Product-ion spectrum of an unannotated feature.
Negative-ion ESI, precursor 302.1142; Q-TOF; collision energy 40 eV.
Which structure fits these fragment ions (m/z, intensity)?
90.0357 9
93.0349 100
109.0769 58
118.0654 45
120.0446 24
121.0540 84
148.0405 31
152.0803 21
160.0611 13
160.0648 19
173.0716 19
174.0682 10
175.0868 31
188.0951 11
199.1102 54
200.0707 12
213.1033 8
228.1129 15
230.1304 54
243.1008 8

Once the [M-H]- adduct is accounted for, M = 302.1142 + 1.0073 = 303.1215 Da.
We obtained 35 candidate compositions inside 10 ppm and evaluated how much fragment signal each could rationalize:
C15H17N3O4 -1.4 ppm, 100%
C9H18N7O3P +2.0 ppm, 100%
C12H18FN3O5 -5.2 ppm, 95%
C13H14FN7O -9.6 ppm, 89%
Tie-break: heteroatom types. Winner C15H17N3O4 (-1.4 ppm, RDBE 9); runner-up C9H18N7O3P needs more element kinds.
Diagnostic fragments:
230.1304 C13H16N3O-, loss of C2O3
148.0405 C8H6NO2-, loss of C7H10N2O2
121.0540 C7H7NO-, loss of C8H9N2O3
109.0769 C6H9N2-, loss of C9H7NO4
93.0349 C6H5O-, loss of C9H11N3O3
Assign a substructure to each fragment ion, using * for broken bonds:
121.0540 *C1c2ccoc2CCN1*
109.0769 *c1cn(C)nc1CC
93.0349 *CCc1occc1*
Identified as 5-(3-ethyl-1-methyl-1H-pyrazole-4-carbonyl)-4H,5H,6H,7H-furo[3,2-c]pyridine-4-carboxylic acid (C15H17N3O4); SMILES: CCc1nn(C)cc1C(=O)N1CCc2occc2C1C(=O)O
